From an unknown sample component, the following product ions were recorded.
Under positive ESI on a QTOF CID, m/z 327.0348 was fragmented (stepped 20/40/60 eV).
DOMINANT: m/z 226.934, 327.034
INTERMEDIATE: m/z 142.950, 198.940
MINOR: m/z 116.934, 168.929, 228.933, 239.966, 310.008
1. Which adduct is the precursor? [M+H]+
2. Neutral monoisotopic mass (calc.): 326.0266
3. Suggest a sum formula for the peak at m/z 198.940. C7H4BrO2+
4. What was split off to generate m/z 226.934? C5H12N2
5. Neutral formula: C13H15BrN2O3
6. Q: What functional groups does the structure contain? amide, primary amine, benzene ring, pyrrolidine, aryl bromide
7. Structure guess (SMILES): NCC1CCN(C(=O)c2cc(Br)c3c(c2)OCO3)C1
8. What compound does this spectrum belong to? 1-[1-(7-bromo-1,3-dioxaindane-5-carbonyl)pyrrolidin-3-yl]methanamine
